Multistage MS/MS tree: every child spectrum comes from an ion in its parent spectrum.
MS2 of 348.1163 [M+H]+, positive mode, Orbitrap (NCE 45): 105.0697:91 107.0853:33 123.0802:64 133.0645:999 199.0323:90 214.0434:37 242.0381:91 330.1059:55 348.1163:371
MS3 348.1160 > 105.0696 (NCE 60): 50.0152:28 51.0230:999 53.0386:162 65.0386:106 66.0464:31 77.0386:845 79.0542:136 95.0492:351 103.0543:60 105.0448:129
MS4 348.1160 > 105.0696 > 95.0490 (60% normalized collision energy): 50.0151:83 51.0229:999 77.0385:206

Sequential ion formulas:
C20H18N3OS+ -(C12H9N3OS)-> C8H9+
FORMULA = C20H17N3OS
SMILES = Cc1ccc(C(=O)Nc2cccc(-c3cn4ccsc4n3)c2)cc1C
